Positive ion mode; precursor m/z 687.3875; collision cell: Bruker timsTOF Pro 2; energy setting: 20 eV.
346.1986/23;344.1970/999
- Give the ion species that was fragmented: [2M+H]+
- So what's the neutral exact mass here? 343.1896
- Deduce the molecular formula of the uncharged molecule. C19H25N3O3
- Assign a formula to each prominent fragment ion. 344.1970 C19H26N3O3+
